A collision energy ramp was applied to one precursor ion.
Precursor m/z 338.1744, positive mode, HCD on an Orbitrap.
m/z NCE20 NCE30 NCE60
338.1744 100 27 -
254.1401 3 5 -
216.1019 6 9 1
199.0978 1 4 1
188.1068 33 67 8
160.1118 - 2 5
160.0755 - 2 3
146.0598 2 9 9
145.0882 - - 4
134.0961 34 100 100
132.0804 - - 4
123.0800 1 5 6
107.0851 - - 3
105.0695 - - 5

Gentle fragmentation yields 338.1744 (C21H24NO3+) as the main ion, while stronger fragmentation makes 134.0961 (C9H12N+) the main ion.
ADDUCT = [M+H]+
FORMULA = C21H23NO3
SMILES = Cc1ccc(OC(=O)C2CC(=O)N(c3ccc(C)c(C)c3)C2)cc1C
